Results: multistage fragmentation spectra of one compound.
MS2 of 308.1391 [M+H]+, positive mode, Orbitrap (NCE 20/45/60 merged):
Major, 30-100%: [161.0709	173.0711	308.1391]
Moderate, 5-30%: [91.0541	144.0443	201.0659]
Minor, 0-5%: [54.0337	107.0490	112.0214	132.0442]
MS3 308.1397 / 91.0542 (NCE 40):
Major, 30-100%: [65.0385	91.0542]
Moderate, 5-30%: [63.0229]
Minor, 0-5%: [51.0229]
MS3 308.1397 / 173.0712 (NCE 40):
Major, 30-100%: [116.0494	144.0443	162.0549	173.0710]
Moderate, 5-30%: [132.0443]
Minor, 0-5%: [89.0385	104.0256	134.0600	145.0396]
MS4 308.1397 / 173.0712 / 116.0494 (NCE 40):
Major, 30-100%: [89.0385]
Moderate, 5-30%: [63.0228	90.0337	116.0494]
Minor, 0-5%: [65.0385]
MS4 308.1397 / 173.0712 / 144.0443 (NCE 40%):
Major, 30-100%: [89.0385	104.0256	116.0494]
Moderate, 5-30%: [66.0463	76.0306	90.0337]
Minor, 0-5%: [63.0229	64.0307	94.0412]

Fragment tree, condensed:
C18H18N3O2+, minus C11H11N3O2 gives C7H7+
C18H18N3O2+, minus C8H9NO gives C10H9N2O+, minus C2H3NO gives C8H6N+
C18H18N3O2+, minus C8H9NO gives C10H9N2O+, minus CH3N gives C9H6NO+
Q: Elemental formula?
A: C18H17N3O2
Q: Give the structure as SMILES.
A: Cc1nc(OCC(=O)NCc2ccccc2)c2ccccc2n1
